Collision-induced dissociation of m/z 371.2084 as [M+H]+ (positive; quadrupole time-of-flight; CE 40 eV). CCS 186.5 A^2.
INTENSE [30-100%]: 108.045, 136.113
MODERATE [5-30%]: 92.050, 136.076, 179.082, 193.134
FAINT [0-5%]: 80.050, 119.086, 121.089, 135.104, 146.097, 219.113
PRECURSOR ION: C20H27N4O3+
FORMULA: C20H26N4O3
RDBE: 10
SMILES: CCOc1ncccc1CNC(=O)NCC(=O)Nc1c(C)cc(C)cc1C
